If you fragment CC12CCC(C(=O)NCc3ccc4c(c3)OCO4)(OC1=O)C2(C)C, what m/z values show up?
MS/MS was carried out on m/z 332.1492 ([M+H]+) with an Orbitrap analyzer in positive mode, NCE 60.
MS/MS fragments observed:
Intense (>30%): 135.0435 | Moderate (5-30%): 79.0538,83.0852,97.1008 | Faint (<5%): 95.0486,108.0441,136.0750
